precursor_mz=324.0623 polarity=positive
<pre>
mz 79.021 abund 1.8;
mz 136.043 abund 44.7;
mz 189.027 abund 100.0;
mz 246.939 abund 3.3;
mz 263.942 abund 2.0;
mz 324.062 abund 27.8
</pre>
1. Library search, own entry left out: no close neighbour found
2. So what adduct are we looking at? [M+H]+
3. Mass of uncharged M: 323.0551
4. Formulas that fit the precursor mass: C11H12F3N3O3S (-0.4 ppm), C16H15ClFNOS (+1.0 ppm), C9H6F5N7O (-1.2 ppm), C8H10F5N3O5 (+3.0 ppm); 37 CHNOPSFCl formulas within 5 ppm
5. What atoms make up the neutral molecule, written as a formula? C11H12F3N3O3S
6. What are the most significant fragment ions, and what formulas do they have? 189.027 C7H4F3N2O+; 136.043 C4H10NO2S+
7. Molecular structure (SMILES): O=C(Nc1ccc(C(F)(F)F)nc1)N1CCS(=O)(=O)CC1
8. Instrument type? Orbitrap ID-X
9. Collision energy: 20% (normalized)
